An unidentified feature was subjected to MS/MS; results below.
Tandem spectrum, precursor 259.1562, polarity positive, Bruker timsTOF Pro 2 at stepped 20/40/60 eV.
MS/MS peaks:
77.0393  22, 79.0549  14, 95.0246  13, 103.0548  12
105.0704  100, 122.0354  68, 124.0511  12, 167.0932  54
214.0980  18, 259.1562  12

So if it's [M+H]+, the molecule itself is 259.1562 - 1.0073 = 258.1489 Da.
10 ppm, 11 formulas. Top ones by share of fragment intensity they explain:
C11H19FN4O2 -1.1 ppm, 69%
C6H20ClFN8 +2.2 ppm, 85%
C14H18N4O +3.3 ppm, 100%
Of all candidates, C14H18N4O explains the product ions best (+3.3 ppm, RDBE 8).
Sub-formulas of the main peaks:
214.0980 C12H12N3O+, loss of dimethylamine or ethylamine (C2H7N)
167.0932 C7H11N4O+, loss of C7H8
124.0511 C5H6N3O+, loss of C9H13N
122.0354 C5H4N3O+, loss of C9H15N
105.0704 C8H9+, loss of C6H10N4O
103.0548 C8H7+, loss of C6H12N4O
95.0246 C4H3N2O+, loss of C10H16N2
79.0549 C6H7+, loss of C8H12N4O
77.0393 C6H5+, loss of C8H14N4O; phenyl
Product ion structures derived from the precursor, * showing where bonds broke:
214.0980 *C(=O)c1cn[nH]c1NCc1ccccc1C
167.0932 *CNc1[nH]ncc1C(=O)N(C)C
105.0704 *Cc1ccccc1C
103.0548 *Cc1ccccc1C
Conclusion: N,N-dimethyl-5-{[(2-methylphenyl)methyl]amino}-1H-pyrazole-4-carboxamide, C14H18N4O, Cc1ccccc1CNc1[nH]ncc1C(=O)N(C)C.
